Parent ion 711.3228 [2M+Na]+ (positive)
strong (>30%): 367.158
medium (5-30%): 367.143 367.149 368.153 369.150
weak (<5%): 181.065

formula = C18H24N4OS
precursor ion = C36H48N8NaO2S2+
smiles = c1ccc(SC)c(CC(C)NC2CCN(c3cnn(C)c3)C2=O)c1
instrument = Bruker timsTOF Pro 2
collision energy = 60 eV
ccs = 246.9
